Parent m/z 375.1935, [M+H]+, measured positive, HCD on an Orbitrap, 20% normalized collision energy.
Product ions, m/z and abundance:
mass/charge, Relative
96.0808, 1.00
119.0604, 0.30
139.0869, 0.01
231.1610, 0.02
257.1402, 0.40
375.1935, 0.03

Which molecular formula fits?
C21H22N6O
What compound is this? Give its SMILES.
c12ccccc1nc(C1CC(NC(=O)Nc3ccc(C#N)cc3)CCN1C)[nH]2
Annotated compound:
Glasdegib
